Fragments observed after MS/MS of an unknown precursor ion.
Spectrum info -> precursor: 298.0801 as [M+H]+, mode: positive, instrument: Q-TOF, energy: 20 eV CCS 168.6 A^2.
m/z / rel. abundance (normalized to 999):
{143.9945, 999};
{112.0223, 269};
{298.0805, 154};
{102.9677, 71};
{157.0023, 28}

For [M+H]+ the neutral molecule weighs 298.0801 - 1.0073 = 297.0728.
10 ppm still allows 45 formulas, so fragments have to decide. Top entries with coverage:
C9H20N3O2PS2 -2.1 ppm, 100%
C10H20ClN3OS2 -2.7 ppm, 100%
C11H15N5OS2 +3.4 ppm, 100%
C10H19NO5S2 +7.9 ppm, 100%
C13H16ClN3OS +8.6 ppm, 100%
Both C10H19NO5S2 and C11H15N5OS2 rationalize the MS/MS pattern to the same extent, and the correct formula is C11H15N5OS2 (+3.4 ppm, RDBE 7).
Fragment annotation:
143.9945 C5H6NS2+, loss of C6H10N4O
112.0223 C5H6NS+, loss of C6H10N4OS
Pieces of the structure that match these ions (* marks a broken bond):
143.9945 *SCc1csc(C)n1
112.0223 *Cc1csc(C)n1
Note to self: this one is Cc1nc(CSc2nnnn2C2CCOCC2)cs1, C11H15N5OS2.
